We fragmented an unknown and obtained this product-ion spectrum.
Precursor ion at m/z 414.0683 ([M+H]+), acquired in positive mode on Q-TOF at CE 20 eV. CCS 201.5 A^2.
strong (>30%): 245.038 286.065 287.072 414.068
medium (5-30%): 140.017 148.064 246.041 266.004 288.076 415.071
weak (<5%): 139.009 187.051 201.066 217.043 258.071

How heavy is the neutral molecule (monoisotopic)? 413.0601. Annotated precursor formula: C20H17ClN3O3S+. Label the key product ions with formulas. 286.065 C14H12N3O2S+, 266.004 C12H9ClNO2S+, 217.043 C11H9N2OS+, 140.017 C6H6NOS+. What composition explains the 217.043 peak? C11H9N2OS+. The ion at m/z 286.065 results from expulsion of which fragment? C6H5ClO. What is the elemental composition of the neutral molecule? C20H16ClN3O3S. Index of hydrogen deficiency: 14. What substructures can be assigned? amide, lactam, benzene ring, thiazole, aryl chloride. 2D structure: Cc1nc(COc2ccc(Cl)cc2)sc1C(=O)N1CC(=O)Nc2ccccc21.
